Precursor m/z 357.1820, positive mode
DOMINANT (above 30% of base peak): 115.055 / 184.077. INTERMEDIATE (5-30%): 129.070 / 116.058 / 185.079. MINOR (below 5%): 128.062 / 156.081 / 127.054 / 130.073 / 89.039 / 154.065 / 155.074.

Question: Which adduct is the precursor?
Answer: [M+H]+
Question: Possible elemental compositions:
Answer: C20H24N2O4 (+3.1 ppm), C14H26F2N2O6 (-3.3 ppm), C25H24O2 (-8.2 ppm); 58 CHNOPSFCl formulas within 10 ppm
Question: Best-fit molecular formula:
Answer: C20H24N2O4
Question: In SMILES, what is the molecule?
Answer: Cn1c(C(=O)N(CCC(=O)O)C2CCOCC2)ccc1-c1ccccc1
Question: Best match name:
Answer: 3-[1-(1-methyl-5-phenyl-1H-pyrrol-2-yl)-N-(oxan-4-yl)formamido]propanoic acid
Question: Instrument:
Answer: Bruker timsTOF Pro 2
Question: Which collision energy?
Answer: 60 eV
Question: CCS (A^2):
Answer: 188.3
